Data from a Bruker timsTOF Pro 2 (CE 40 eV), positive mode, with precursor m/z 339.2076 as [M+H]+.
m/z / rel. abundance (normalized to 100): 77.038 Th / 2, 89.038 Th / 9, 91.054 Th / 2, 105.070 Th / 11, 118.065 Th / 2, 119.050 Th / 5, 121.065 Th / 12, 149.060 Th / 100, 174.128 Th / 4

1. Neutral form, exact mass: 338.1994
2. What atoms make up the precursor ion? C21H27N2O2+
3. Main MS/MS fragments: 149.060 C9H9O2+, 121.065 C8H9O+, 119.050 C8H7O+, 105.070 C8H9+, 89.038 C7H5+
4. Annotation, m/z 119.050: C8H7O+
5. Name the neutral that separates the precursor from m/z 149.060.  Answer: C12H18N2
6. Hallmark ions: 91.054 = benzyl/tropylium
7. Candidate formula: C21H26N2O2
8. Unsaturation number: 10
9. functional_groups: amide; methoxy; tertiary amine; benzene ring; pyrrolidine
10. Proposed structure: COCc1cccc(C(=O)NCc2ccccc2CN2CCCC2)c1
